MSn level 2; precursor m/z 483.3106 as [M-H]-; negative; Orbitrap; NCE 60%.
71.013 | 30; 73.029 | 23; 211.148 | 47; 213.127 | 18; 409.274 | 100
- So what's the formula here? C30H44O5
- Which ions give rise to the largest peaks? 409.274 C27H37O3-; 213.127 C15H17O-; 211.148 C16H19-; 73.029 C3H5O2-; 71.013 C3H3O2-
- Chemical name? Poricoic acid B
- Compound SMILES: C=C(C)C1CC=C2C(=CCC3(C)C(C(CCC=C(C)C)C(=O)O)C(O)CC23C)C1(C)CCC(=O)O
- Source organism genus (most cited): Wolfiporia
